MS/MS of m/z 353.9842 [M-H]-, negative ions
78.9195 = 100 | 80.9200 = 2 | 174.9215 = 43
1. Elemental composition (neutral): C11H18BrNO3S2
2. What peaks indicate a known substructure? 78.9195 = bromide
3. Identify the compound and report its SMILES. Cc1cc(S(=O)(=O)NC(CO)C(C)(C)C)sc1Br
4. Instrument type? Bruker timsTOF Pro 2
5. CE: 60 eV
6. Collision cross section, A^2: 169.4
